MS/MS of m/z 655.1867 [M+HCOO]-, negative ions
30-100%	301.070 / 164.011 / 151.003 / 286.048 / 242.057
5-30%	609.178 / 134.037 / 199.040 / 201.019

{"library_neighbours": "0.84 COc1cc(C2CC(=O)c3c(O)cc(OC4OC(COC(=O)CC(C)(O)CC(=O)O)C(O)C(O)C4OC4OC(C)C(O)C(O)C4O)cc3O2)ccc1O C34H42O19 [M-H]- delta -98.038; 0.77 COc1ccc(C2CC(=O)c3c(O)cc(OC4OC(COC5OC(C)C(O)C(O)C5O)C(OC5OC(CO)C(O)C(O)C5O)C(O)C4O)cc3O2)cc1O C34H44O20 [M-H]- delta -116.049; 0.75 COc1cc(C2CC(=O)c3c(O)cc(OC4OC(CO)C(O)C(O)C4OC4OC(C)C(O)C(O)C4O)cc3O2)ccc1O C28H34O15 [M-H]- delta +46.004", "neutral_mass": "610.1898", "formula": "C28H34O15", "fragments": "301.070 C16H13O6-, 286.048 C15H10O6-, 242.057 C14H10O4-, 201.019 C11H5O4-, 164.011 C8H4O4-, 151.003 C7H3O4-, 134.037 C8H6O2-", "class": "Phenylpropanoids and polyketides > Flavonoids > Flavonoid glycosides", "smiles": "COc1ccc(C2CC(=O)c3c(O)cc(OC4OC(COC5OC(C)C(O)C(O)C5O)C(O)C(O)C4O)cc3O2)cc1O", "name": "hesperidin", "instrument": "Orbitrap ID-X", "collision_energy": "merged NCE 15/20/60"}
